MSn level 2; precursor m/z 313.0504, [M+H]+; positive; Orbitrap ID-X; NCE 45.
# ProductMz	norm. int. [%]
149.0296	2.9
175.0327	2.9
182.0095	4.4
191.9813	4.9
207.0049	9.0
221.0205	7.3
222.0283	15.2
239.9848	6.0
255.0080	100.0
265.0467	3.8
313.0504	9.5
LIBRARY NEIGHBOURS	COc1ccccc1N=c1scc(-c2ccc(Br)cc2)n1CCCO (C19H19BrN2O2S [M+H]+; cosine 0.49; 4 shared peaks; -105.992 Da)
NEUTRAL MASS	312.0425
FORMULA	C13H16N2OS3
SMILES	CSc1nc(SC)c2c3c(sc2n1)COC(C)(C)C3
